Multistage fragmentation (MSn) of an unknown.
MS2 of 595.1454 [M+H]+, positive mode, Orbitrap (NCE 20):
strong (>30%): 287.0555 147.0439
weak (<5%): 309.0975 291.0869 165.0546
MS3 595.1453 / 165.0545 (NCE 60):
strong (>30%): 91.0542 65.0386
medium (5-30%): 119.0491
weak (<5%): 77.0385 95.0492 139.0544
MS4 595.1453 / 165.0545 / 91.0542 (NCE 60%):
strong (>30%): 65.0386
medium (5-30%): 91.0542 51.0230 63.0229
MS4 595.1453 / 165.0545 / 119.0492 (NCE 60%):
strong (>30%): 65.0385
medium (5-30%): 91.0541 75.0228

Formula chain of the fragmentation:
C30H27O13+, minus C21H18O10 gives C9H9O3+, minus C2H2O3 gives C7H7+
C30H27O13+, minus C21H18O10 gives C9H9O3+, minus CH2O2 gives C8H7O+
formula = C30H26O13
smiles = O=C(C=Cc1ccc(O)cc1)OCC1OC(Oc2ccc3c(=O)cc(-c4ccc(O)c(O)c4)oc3c2O)C(O)C(O)C1O
